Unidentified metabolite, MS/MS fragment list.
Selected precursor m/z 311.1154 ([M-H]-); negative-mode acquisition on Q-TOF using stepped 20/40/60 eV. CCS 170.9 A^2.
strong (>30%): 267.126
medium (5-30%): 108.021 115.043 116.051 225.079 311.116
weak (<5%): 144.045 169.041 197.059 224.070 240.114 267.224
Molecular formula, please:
C16H16N4O3
Write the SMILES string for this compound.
CC(C)(C(=O)O)n1cc(NC(=O)c2cccc(CC#N)c2)cn1
Any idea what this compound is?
2-{4-[3-(cyanomethyl)benzamido]-1H-pyrazol-1-yl}-2-methylpropanoic acid
